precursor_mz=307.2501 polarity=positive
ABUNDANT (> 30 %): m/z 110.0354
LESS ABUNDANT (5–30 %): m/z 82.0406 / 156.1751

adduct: [M+H]+
formula: C17H30N4O
rdbe: 5
groups: urea; pyrazole
smiles: CCC1(CC)CCCN(C(=O)Nc2ccn(C(C)C)n2)CC1
instrument: Bruker timsTOF Pro 2
collision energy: 60 eV
ccs: 180.7
